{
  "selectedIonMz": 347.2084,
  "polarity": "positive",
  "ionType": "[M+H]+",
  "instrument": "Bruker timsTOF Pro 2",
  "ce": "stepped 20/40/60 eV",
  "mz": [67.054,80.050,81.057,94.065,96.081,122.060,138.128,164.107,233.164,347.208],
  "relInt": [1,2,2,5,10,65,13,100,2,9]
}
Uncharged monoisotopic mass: 346.2005
What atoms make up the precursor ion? C18H27N4O3+
MS2 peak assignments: 164.107 C10H14NO+, 138.128 C9H16N+, 122.060 C7H8NO+, 96.081 C6H10N+, 94.065 C6H8N+
How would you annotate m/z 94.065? C6H8N+
What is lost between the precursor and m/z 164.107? C8H13N3O2
Empirical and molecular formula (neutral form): C18H26N4O3
Sum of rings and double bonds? 8
Substructure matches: amide, pyrazole
Predicted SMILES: Cc1cc(C(=O)NC2COCC2Oc2cnn(C)c2)c(C)n1C(C)C
